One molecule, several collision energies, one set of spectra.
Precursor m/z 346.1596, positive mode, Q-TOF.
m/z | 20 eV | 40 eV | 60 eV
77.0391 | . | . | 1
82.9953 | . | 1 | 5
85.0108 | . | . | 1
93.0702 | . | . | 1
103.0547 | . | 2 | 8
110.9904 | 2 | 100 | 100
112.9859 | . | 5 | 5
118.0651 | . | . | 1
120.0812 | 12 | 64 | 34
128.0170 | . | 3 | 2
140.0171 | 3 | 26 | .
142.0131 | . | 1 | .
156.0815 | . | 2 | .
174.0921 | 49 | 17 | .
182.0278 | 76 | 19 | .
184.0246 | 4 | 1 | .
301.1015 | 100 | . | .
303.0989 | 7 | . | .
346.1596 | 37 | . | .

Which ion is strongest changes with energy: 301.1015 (C16H17N2O2S+) at the low end, 110.9904 (C5H3OS+) at the high end.
{"adduct": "[M+H]+", "formula": "C18H23N3O2S", "smiles": "CN(C)C(CNC(=O)CCNC(=O)c1ccsc1)c1ccccc1"}
